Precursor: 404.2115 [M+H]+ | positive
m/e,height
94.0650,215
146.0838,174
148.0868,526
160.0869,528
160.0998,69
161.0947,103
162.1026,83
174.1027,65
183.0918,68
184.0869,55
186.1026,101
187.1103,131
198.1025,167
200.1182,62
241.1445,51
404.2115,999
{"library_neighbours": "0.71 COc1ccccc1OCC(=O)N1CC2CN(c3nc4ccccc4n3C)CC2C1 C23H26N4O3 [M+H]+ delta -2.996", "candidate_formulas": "C20H29N5O2S (+0.1 ppm), C20H35ClNO3P (-0.2 ppm), C17H27F2N5O4 (+2.8 ppm); 38 CHNOPSFCl formulas within 5 ppm", "formula": "C20H29N5O2S", "smiles": "C1CCCCN(S(=O)(=O)N2CC3CN(c4nc5ccccc5n4C)CC3C2)C1", "instrument": "Orbitrap ID-X", "collision_energy": "merged NCE 15/20/60"}
